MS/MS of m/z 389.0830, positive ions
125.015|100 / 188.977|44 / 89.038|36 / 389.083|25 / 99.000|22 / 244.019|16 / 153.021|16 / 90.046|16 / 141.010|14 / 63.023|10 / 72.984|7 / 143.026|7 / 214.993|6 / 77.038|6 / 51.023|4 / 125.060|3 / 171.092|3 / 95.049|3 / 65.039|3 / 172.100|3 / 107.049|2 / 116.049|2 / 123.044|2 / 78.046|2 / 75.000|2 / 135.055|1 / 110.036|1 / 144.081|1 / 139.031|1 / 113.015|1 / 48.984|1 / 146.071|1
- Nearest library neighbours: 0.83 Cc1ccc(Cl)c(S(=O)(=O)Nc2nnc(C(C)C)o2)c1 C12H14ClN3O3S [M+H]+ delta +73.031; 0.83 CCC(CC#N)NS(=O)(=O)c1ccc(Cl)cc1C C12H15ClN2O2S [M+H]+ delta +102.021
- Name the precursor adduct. [M+H]+
- Candidate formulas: C18H17ClN4O2S (-0.9 ppm), C12H18F2N2O8S (+1.4 ppm), C15H14F6O5 (+3.0 ppm); 96 CHNOPSFCl formulas within 5 ppm
- Top-ranked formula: C18H17ClN4O2S
- Top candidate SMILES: Cc1ccc(Cl)cc1S(=O)(=O)N1CC(n2cc(-c3ccccc3)nn2)C1
- Instrument: Orbitrap ID-X, MSn scans merged into one pseudo-MS2
- Collision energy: stepped or merged NCE 20/30/40/60
